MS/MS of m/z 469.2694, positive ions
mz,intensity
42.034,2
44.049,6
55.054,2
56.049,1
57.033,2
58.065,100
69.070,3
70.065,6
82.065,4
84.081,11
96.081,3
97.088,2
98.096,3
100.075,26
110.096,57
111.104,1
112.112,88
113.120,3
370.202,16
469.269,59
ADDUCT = [M+H]+
FORMULA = C27H36N2O5
FRAGMENTS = 112.112 C7H14N+; 110.096 C7H12N+; 58.065 C3H8N+
SMILES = CCC(=O)N1CCOc2c(cc(-c3ccc(OC)c(OC)c3)cc2OCC2CCCN(C)C2)C1
NAME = I-CBP112
INSTRUMENT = Orbitrap ID-X
COLLISION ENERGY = NCE 20/45/60 merged
